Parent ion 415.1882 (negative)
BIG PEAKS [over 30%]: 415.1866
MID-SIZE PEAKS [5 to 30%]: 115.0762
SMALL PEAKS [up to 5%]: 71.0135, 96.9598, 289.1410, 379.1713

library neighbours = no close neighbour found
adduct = [M+Cl]-
candidate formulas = C16H33ClN4O4 (-0.6 ppm), C15H33FN6S2 (-1.1 ppm), C21H32O6 (-2.9 ppm), C17H28F4N4O (-3.0 ppm); 20 CHNOPSFCl formulas within 5 ppm
formula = C21H32O6
groups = ester; lactone; alcohol
name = (7,9b-Dihydroxy-6,6,9a-trimethyl-3-oxo-1,5,5a,7,8,9-hexahydrobenzo[e][2]benzofuran-5-yl) hexanoate
smiles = CCCCCC(=O)OC1C=C2C(=O)OCC2(O)C2(C)CCC(O)C(C)(C)C12
instrument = Orbitrap ID-X, MSn scans merged into one pseudo-MS2
collision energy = stepped or merged NCE 20/30/40/60
